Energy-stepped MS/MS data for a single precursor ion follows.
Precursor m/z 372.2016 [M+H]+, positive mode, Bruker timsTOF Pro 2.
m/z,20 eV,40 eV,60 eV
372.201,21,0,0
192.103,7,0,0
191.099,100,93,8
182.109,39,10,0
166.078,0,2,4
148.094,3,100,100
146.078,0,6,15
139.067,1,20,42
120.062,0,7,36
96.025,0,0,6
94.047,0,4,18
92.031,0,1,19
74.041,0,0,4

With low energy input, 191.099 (C8H13F2N2O+) is the prominent product ion; with high energy input, 148.094 (C7H12F2N+) is.
1. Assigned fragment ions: 191.099 C8H13F2N2O+; 182.109 C9H13FN3+; 148.094 C7H12F2N+; 146.078 C7H10F2N+; 139.067 C7H8FN2+; 120.062 C5H8F2N+; 94.047 C3H6F2N+; 92.031 C3H4F2N+
2. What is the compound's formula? C17H24F3N5O
3. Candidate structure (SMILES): O=C(NCC1CCCN1CC(F)F)N1CCN(c2ncccc2F)CC1
